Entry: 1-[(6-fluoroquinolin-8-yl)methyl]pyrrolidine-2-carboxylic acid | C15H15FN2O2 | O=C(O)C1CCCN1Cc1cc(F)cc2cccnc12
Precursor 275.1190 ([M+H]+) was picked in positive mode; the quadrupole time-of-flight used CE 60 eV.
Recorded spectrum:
strong (>30%): 160.056 [C10H7FN+] 133.045 140.050 [C10H6N+] 134.042
medium (5-30%): 159.048 [C10H6FN+] 113.039 [C9H5+] 107.029
weak (<5%): 158.040 [C10H5FN+] 109.045 [C7H6F+] 83.029 132.037 120.037
CCS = 155.3
